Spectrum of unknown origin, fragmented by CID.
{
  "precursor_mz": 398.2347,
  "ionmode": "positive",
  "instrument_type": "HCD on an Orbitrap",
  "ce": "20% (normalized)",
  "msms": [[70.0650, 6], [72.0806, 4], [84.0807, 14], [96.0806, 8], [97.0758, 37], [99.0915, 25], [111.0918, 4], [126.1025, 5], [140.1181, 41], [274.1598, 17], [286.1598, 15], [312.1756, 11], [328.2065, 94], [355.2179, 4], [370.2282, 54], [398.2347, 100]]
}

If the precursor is [M+H]+, then M = 398.2347 - 1.0073 = 397.2274 Da.
For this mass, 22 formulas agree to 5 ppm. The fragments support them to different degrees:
C14H32FN7O3S +0.7 ppm, 100%
C25H27N5 +2.0 ppm, 100%
C17H28F5N5 +2.4 ppm, 100%
C17H31N7O2S +3.6 ppm, 100%
Result: C25H27N5 (+2.0 ppm, RDBE 15). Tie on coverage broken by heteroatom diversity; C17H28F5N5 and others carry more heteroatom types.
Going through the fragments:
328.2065 C24H26N+, loss of CH2N4
312.1756 C23H22N+, loss of C2H6N4
286.1598 C21H20N+, loss of C4H8N4
274.1598 C20H20N+, loss of C5H8N4
96.0806 C6H10N+, loss of C19H18N4
84.0807 C5H10N+, loss of C20H18N4; tetrahydropyridinium (piperidine type)
70.0650 C4H8N+, loss of C21H20N4
Spectrum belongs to AT-56 (C25H27N5); structure given as C1=Cc2ccccc2C(=C2CCN(CCCCc3nn[nH]n3)CC2)c2ccccc21.
Closely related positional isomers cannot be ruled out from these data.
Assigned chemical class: Dibenzocycloheptenes
